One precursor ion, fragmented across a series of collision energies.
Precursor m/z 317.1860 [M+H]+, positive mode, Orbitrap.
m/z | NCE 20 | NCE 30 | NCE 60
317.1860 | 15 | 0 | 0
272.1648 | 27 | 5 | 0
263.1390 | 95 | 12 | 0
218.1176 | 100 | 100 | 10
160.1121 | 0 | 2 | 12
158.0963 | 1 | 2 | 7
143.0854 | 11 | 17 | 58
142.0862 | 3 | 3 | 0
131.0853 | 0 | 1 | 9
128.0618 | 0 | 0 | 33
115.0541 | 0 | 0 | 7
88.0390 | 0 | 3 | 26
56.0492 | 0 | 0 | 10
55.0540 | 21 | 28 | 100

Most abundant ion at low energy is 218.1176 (C13H16NO2+); at high energy it is 55.0540 (C4H7+).
1. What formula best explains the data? C18H24N2O3
2. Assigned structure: NC(=O)C1(c2ccccc2)CCN(C(=O)COCC2CC2)CC1
